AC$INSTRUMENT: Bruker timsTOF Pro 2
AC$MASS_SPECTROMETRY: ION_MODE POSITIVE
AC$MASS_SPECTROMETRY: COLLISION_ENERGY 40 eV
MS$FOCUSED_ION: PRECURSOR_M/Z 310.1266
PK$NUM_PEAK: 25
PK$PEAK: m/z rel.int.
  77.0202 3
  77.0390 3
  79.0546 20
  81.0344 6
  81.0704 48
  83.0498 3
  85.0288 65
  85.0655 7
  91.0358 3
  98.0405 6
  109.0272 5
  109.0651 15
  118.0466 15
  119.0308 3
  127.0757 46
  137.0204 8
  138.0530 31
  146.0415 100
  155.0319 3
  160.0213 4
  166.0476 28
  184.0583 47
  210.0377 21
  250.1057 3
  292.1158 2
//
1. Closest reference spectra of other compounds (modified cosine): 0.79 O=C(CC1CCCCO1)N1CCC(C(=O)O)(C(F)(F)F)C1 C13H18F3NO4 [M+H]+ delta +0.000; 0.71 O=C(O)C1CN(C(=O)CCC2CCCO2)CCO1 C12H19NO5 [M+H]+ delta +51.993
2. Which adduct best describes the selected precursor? [M+H]+
3. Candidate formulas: C13H18F3NO4 (+1.7 ppm), C11H15N7O4 (+2.5 ppm), C9H20FN7S2 (-4.0 ppm), C13H22Cl2FN3 (+6.0 ppm); 33 CHNOPSFCl formulas within 10 ppm
4. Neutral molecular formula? C13H18F3NO4
5. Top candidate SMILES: O=C(CCC1CCCO1)N1CCC(C(=O)O)(C(F)(F)F)C1
